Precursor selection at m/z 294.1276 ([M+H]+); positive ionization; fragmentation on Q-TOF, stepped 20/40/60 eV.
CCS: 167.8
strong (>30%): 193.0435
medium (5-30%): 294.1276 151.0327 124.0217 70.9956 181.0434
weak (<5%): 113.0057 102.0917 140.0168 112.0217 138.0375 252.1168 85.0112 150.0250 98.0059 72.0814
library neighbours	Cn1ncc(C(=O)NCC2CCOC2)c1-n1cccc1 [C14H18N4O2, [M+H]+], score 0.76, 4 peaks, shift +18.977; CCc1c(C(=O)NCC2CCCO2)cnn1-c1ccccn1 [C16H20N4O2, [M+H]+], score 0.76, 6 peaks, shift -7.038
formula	C14H19N3O2S
fragments	193.0435 C9H9N2OS+, 181.0434 C8H9N2OS+, 151.0327 C7H7N2S+, 112.0217 C5H6NS+, 102.0917 C5H12NO+
smiles	CC(=O)N(CCc1nc(-c2cnoc2C)cs1)C(C)C
name	N-{2-[4-(5-methyl-1,2-oxazol-4-yl)-1,3-thiazol-2-yl]ethyl}-N-(propan-2-yl)acetamide
